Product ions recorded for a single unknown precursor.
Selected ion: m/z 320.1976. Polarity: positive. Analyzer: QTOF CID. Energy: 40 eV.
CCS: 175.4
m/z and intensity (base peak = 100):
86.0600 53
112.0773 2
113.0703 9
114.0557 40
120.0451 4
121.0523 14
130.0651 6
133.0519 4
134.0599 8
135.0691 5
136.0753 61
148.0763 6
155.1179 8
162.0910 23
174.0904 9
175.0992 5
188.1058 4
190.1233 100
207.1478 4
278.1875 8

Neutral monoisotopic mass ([M+H]+): 320.1976 - 1.0073 = 319.1903 Da
Considering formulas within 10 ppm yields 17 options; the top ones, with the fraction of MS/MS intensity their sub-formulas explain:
C17H25N3O3 +2.3 ppm, 99%
C11H26N7O2P +5.5 ppm, 87%
C10H22FN9O2 +7.1 ppm, 88%
Of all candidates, C17H25N3O3 explains the product ions best (+2.3 ppm, RDBE 7).
My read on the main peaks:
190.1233 C12H16NO+, loss of C5H10N2O2
174.0904 C11H12NO+, loss of C6H14N2O2
162.0910 C10H12NO+, loss of C7H14N2O2
155.1179 C8H15N2O+, loss of C9H11NO2
136.0753 C8H10NO+, loss of C9H16N2O2
121.0523 C7H7NO+, loss of C10H19N2O2
114.0557 C5H8NO2+, loss of C12H18N2O
113.0703 C5H9N2O+, loss of C12H17NO2
86.0600 C4H8NO+, loss of C13H18N2O2
All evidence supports C17H25N3O3 with the connectivity COc1ccccc1N1CCC(NC(=O)CN(C)C(C)=O)CC1.
Some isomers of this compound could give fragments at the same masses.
